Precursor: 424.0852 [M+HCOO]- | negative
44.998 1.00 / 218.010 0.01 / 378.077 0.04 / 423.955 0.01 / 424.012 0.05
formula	C16H18ClN5O2S
rdbe	10
groups	amide, thioether, pyrazole, pyrimidine, aryl chloride
smiles	Cc1cnc2n(c1=O)C(CC(=O)N1CC(Cn3cc(Cl)cn3)C1)CS2
instrument	Orbitrap ID-X
collision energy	NCE 15
